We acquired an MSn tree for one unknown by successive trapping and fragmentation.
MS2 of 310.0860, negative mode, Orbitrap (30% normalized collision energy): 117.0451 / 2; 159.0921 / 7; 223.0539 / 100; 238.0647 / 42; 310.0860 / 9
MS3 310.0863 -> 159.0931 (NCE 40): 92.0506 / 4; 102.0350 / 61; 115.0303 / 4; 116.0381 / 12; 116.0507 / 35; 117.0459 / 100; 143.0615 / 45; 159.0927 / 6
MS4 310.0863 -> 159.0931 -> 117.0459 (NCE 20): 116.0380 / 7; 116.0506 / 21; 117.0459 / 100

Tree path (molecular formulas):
C13H16N3O4S- -(C3H5NO4S)-> C10H11N2- -(C3H6)-> C7H5N2-
adduct	[M-H]-
formula	C13H17N3O4S
smiles	CC(NS(=O)(=O)c1ccc2c(cnn2C(C)C)c1)C(=O)O
